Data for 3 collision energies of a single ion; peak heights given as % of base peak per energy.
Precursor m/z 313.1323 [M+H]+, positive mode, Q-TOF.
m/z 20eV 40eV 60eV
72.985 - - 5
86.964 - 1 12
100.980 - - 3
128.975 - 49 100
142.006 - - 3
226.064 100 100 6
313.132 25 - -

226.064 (C11H13ClNO2+) is most intense at low collision energy but is overtaken by 128.975 (C5H2ClO2+) at high collision energy.
{"formula": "C15H21ClN2O3", "smiles": "c1cc(C(=O)N2CCCCC2CN2CCOCC2)c(Cl)o1"}
